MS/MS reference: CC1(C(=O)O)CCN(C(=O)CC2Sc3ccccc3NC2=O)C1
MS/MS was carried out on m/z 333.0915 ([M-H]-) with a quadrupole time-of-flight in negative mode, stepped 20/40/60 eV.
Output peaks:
- INTENSE (>30%): 124.0229 [C6H6NS-], 128.0720 [C6H10NO2-], 134.0071 [C7H4NS-], 204.0124 [C10H6NO2S-], 333.0910 [C16H17N2O4S-]
- MODERATE (5-30%): 160.0230 [C9H6NS-]
- FAINT (<5%): 123.0148 [C6H5NS-], 150.0020 [C7H4NOS-]
